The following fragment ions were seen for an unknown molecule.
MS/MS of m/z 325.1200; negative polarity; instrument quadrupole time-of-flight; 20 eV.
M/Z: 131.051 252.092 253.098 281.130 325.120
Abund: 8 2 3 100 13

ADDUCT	[M-H]-
NEUTRAL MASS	326.1267
PRECURSOR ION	C18H17N2O4-
FRAGMENTS	281.130 C17H17N2O2-; 131.051 C9H7O-
NEUTRAL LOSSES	CO2 (carbon dioxide) to 281.130
FORMULA	C18H18N2O4
RDBE	11
GROUPS	carboxylic acid; amide; benzene ring; pyridine
SMILES	CCOc1ccc(C2(NC(=O)c3ccc(C(=O)O)cn3)CC2)cc1
